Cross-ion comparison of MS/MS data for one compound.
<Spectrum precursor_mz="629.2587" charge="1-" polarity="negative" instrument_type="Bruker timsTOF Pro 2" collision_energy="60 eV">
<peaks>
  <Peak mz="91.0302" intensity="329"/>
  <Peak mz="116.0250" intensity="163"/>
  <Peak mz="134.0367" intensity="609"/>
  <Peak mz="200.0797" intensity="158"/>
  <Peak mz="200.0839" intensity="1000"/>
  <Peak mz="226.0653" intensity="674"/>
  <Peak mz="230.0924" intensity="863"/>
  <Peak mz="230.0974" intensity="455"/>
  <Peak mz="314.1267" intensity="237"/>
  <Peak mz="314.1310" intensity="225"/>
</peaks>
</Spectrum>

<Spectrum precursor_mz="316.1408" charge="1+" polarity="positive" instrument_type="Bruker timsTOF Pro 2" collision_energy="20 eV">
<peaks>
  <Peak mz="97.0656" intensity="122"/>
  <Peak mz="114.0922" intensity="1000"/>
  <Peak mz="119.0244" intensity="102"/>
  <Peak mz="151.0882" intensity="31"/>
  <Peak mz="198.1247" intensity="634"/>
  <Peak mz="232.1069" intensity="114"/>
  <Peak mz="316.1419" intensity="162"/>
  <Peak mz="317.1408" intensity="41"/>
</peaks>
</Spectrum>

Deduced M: 315.1330 from 629.2587 as [2M-H]-, 315.1335 from 316.1408 as [M+H]+.
- Best-fit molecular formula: C15H17N5O3
- What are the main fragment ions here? from the [M+H]+ precursor, 232.1069 C12H14N3O2+, 198.1247 C9H16N3O2+, 119.0244 C6H3N2O+, 114.0922 C6H12NO+, 97.0656 C6H9O+
- Best-matching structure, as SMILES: Cc1noc(C(NC(=O)c2cc(C#N)c[nH]2)C2CCOCC2)n1
